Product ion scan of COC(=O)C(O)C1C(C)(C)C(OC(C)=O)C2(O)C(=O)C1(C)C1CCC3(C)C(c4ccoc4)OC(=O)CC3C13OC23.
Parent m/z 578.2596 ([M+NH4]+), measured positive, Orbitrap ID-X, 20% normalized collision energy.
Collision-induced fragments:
[95.0491, 52] C6H7O+;
[155.0703, 100] C8H11O3+;
[223.0969, 16] C12H15O4+;
[243.1015, 17] C15H15O3+;
[329.1390, 12] C19H21O5+;
[377.1747, 17] C24H25O4+;
[395.1862, 22] C24H27O5+;
[405.1637, 24];
[423.1808, 23] C25H27O6+;
[437.1967, 14] C26H29O6+;
[441.1909, 12] C25H29O7+;
[447.1811, 12] C27H27O6+;
[455.2064, 22] C26H31O7+;
[465.1911, 43] C27H29O7+;
[483.2011, 50] C27H31O8+;
[501.2119, 20] C27H33O9+
